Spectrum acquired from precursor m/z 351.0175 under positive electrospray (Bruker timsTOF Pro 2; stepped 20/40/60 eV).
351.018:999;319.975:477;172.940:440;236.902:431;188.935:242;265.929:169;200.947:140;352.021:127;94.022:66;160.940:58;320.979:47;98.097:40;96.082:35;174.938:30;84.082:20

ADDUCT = [M+H]+
FORMULA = C12H16BrFN2O2S
PRECURSOR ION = C12H17BrFN2O2S+
SMILES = N(C)CC1CCCN1S(=O)(=O)c1ccc(F)cc1Br
NAME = {[1-(2-bromo-4-fluorobenzenesulfonyl)pyrrolidin-2-yl]methyl}(methyl)amine
